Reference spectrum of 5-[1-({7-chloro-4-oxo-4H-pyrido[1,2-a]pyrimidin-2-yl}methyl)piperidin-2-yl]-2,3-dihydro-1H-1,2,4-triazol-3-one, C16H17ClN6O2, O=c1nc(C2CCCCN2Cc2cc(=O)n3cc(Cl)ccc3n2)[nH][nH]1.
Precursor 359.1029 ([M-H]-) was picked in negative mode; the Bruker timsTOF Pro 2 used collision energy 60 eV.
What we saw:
115.028;0.062
117.046;0.053
122.034;0.045
127.006;1.000
142.040;0.303
145.041;0.043
151.007;0.401
152.002;0.047
165.021;0.034
170.034;0.039
171.044;0.283
184.051;0.110
191.003;0.244
206.011;0.041
208.029;0.199
218.013;0.110
220.028;0.266
232.028;0.141
260.054;0.039
260.061;0.028
